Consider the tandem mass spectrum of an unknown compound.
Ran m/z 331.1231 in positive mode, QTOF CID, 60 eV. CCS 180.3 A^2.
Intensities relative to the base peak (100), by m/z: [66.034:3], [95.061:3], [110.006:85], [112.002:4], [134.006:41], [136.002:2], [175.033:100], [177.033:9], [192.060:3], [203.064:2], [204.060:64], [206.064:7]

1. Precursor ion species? [M+H]+
2. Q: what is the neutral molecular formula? C16H18N4O2S
3. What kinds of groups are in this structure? lactam, alcohol, thiophene, pyrimidine
4. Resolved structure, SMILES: N1CC(O)CC2(CN(c3cc(C)nc(-c4cccs4)n3)C2)C1=O
